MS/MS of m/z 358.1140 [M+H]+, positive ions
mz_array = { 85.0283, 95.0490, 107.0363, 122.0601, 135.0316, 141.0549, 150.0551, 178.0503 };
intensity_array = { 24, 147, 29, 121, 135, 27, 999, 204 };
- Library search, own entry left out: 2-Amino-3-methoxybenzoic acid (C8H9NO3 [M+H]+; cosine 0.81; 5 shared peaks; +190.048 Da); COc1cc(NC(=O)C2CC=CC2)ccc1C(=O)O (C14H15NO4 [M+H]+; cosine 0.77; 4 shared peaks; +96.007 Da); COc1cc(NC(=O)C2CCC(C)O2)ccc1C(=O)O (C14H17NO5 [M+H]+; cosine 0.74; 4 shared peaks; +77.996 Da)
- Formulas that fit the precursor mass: C12H11F4N9 (-1.8 ppm), C15H19NO9 (+2.1 ppm), C17H16FN5OS (+2.1 ppm), C9H12F5N9O (-5.0 ppm), C13H22Cl2F5N (+5.0 ppm); 46 CHNOPSFCl formulas within 5 ppm
- Formula: C15H19NO9
- Fragment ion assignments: 178.0503 C9H8NO3+; 150.0551 C8H8NO2+; 135.0316 C7H5NO2+; 122.0601 C7H8NO+; 95.0490 C6H7O+
- Classification: Organic oxygen compounds > Organooxygen compounds > Carbohydrates and carbohydrate conjugates
- Output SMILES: COc1ccc2c(c1)OC(OC1OC(CO)C(O)C(O)C1O)C(=O)N2
- Identity: (2S,3R,4S,5S,6R)-2-[[(2R)-3-hydroxy-7-methoxy-2H-1,4-benzoxazin-2-yl]oxy]-6-(hydroxymethyl)oxane-3,4,5-triol
- Dominant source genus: Zea
- Instrument: Orbitrap ID-X
- CE: 60% (normalized)
